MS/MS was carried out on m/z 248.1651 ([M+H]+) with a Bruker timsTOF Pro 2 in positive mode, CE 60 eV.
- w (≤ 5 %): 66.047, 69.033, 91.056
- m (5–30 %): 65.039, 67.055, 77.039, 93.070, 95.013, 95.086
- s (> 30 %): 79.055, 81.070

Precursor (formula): C15H22NO2+. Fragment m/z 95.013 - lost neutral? C10H19N. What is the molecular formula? C15H21NO2. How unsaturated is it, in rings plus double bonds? 6. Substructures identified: amide, furan. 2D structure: CC1(C)C2CCC1(C)C(NC(=O)c1ccoc1)C2.
